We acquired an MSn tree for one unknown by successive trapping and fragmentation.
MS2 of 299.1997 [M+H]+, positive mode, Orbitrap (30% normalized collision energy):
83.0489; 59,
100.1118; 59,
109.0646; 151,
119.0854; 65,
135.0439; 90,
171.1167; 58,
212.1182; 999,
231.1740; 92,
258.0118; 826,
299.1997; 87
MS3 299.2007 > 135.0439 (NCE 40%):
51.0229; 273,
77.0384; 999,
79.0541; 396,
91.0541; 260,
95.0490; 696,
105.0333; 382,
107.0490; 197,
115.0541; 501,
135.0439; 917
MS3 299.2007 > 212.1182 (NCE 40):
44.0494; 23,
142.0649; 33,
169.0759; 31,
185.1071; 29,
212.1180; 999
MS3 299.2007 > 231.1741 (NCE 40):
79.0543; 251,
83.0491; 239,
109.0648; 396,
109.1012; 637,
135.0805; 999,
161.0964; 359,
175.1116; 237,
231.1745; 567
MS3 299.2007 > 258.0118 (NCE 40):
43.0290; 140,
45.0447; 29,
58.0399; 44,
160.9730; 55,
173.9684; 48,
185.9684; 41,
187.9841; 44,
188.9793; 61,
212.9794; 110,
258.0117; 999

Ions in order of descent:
C20H27O2+ -(C5H11O)-> C15H16O+
C20H27O2+ -(C4H4O)-> C16H23O+
Formula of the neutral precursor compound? C20H26O2. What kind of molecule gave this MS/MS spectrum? Lipids and lipid-like molecules > Steroids and steroid derivatives > Estrane steroids. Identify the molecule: norethindrone. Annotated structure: C#CC1(O)CCC2C3CCC4=CC(=O)CCC4C3CCC21C.
